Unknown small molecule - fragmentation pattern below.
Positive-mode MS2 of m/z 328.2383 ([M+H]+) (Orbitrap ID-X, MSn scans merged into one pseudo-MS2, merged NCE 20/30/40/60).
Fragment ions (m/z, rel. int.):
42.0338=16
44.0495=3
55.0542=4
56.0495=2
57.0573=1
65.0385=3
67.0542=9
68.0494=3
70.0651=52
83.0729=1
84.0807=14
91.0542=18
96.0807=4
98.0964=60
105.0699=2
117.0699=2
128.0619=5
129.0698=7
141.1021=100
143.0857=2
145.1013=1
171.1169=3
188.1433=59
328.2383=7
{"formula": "C20H29N3O", "name": "(1R,3R,5S)-N-(1-methylpiperidin-3-yl)-3-phenyl-8-azabicyclo[3.2.1]octane-8-carboxamide", "smiles": "CN1CCCC(NC(=O)N2C3CCC2CC(c2ccccc2)C3)C1"}
